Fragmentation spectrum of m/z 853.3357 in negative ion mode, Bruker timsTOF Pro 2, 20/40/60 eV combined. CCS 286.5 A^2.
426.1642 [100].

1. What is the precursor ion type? [2M-H]-
2. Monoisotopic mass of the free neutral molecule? 427.1719
3. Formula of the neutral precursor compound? C20H24F3N3O4
4. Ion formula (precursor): C40H47F6N6O8-
5. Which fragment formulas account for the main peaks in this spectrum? 426.1642 C20H23F3N3O4-
